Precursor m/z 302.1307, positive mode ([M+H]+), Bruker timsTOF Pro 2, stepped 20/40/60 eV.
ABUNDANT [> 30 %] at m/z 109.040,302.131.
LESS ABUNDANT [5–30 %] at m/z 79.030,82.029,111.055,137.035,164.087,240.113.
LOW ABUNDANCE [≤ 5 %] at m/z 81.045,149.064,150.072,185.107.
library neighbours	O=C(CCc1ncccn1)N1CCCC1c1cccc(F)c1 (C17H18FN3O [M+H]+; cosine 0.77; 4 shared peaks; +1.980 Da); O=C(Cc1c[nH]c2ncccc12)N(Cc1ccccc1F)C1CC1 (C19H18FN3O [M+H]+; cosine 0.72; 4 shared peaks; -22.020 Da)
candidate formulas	C18H20ClNO (+0.3 ppm), C16H16FN3O2 (+2.6 ppm), C12H22ClF2NO3 (-7.3 ppm), C11H25ClNO4P (+8.1 ppm); 32 CHNOPSFCl formulas within 10 ppm
formula	C16H16FN3O2
fragments	164.087 C10H11FN+, 137.035 C6H5N2O2+, 109.040 C5H5N2O+
smiles	COc1cncc(C(=O)N2CCCc3c(C)ccc(F)c32)n1
